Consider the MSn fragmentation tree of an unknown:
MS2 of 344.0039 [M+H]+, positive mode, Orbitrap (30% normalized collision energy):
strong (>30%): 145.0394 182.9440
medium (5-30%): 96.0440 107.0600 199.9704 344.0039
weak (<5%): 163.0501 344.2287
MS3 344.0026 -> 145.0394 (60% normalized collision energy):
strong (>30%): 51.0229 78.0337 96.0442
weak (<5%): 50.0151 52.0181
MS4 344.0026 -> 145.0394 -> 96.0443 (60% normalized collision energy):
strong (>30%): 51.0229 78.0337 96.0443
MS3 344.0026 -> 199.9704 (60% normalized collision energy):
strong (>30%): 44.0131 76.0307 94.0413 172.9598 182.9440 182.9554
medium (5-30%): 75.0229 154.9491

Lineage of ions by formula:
C15H11BrN3O2+ -(C7H6BrNO)-> C8H5N2O+
C15H11BrN3O2+ -(C8H4N2O)-> C7H7BrNO+
{"formula": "C15H10BrN3O2", "smiles": "O=C(Nc1cc(-c2ccccn2)no1)c1ccccc1Br", "name": "2-BROMO-N-[3-(PYRIDIN-2-YL)-1,2-OXAZOL-5-YL]BENZAMIDE"}
